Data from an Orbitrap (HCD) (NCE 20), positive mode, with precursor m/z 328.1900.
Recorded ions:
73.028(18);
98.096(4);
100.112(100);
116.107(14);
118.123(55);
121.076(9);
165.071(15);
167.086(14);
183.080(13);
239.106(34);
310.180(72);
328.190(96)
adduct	[M+H]+
neutral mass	327.1834
fragments	310.180 C20H24NO2+, 239.106 C16H15O2+, 183.080 C13H11O+, 167.086 C13H11+, 118.123 C6H16NO+, 116.107 C6H14NO+, 100.112 C6H14N+, 73.028 C3H5O2+
formula	C20H25NO3
rdbe	9
smiles	CCN(CC)CCOC(=O)C(O)(c1ccccc1)c1ccccc1
name	Benactyzine
